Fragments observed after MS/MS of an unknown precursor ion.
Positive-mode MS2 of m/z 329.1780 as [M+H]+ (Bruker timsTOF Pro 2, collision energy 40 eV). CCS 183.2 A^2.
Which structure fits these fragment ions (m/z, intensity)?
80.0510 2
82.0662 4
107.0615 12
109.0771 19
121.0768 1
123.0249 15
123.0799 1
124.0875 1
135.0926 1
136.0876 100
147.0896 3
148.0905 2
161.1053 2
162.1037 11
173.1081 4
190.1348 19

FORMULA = C18H21FN4O
SMILES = Cc1cnc(C)c(N2CCC(NC(=O)c3ccccc3F)CC2)n1
